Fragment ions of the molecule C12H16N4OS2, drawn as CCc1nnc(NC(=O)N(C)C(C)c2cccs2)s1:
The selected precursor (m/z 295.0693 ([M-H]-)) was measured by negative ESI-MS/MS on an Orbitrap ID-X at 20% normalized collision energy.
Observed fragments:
strong (>30%): 295.0694 [C12H15N4OS2-]
medium (5-30%): 140.0536 [C7H10NS-] 208.0548 223.0659
weak (<5%): 128.0286 [C4H6N3S-] 204.0596 207.0472
